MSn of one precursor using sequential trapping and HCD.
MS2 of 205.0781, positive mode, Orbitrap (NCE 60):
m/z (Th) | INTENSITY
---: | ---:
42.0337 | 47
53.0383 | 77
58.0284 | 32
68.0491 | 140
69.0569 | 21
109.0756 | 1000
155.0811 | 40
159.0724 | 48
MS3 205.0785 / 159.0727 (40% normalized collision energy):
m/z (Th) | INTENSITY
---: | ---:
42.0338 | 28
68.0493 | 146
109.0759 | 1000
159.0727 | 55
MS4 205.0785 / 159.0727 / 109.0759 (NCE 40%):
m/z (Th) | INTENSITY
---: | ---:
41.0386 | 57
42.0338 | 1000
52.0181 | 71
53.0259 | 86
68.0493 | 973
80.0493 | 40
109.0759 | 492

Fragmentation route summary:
C8H11F2N2O2+, minus CH2O2 gives C7H9F2N2+, minus CF2 gives C6H9N2+
Q: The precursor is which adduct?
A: [M+H]+
Q: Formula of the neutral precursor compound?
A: C8H10F2N2O2
Q: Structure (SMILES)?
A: Cc1nn(C(F)F)c(C)c1CC(=O)O
